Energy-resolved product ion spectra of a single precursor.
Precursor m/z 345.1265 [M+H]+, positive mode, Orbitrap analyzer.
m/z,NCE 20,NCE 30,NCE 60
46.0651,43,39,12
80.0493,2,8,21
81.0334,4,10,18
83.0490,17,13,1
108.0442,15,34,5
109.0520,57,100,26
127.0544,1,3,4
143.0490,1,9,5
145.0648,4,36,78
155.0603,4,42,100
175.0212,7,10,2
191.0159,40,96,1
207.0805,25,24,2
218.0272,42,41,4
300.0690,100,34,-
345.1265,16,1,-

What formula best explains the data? C18H20N2O3S. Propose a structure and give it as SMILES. CN(C)C(CNS(=O)(=O)c1ccc2ccccc2c1)c1ccco1.
